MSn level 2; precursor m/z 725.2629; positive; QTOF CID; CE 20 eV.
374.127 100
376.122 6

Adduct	[2M+Na]+
Formula	C15H21N5O3S
